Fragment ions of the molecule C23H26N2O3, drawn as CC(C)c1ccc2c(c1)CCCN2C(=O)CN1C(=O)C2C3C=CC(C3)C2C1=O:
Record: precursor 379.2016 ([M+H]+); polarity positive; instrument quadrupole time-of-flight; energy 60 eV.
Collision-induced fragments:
Intense: 110.024 160.113
Moderate: 82.029 132.081 146.097 148.113 175.136 176.144 188.144
Faint: 79.054 134.097
